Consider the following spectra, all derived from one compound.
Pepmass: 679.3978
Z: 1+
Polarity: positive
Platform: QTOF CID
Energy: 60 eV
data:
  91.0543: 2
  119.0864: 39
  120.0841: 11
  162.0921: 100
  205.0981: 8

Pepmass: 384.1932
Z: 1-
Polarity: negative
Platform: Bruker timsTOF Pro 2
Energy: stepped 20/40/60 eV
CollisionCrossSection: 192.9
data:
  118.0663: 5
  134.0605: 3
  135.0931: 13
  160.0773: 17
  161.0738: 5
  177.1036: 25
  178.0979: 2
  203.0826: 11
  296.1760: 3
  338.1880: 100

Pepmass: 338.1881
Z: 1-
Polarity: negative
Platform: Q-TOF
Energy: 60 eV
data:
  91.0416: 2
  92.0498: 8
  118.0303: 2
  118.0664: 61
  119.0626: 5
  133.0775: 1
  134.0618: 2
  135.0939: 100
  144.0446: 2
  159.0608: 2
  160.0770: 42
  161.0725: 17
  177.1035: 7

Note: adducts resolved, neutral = 339.1953 from 679.3978 as [2M+H]+, 339.1950 from 384.1932 as [M+HCOO]-, 339.1954 from 338.1881 as [M-H]-.
- Based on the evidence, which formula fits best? C20H25N3O2
- Which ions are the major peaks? from the [2M+H]+ precursor, 205.0981 C11H13N2O2+, 162.0921 C10H12NO+, 119.0864 C9H11+
- 2D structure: CC(=O)Nc1cccc(C(C)NC(=O)NC(C)c2ccc(C)cc2)c1
